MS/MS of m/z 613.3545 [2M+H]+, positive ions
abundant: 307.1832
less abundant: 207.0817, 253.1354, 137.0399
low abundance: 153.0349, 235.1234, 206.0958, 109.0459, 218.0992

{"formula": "C17H23FN2O2", "smiles": "NCC1CCN(C(=O)c2ccc(F)c(COCC3CC3)c2)C1", "instrument": "Bruker timsTOF Pro 2", "collision_energy": "stepped 20/40/60 eV", "ccs": "239.9"}
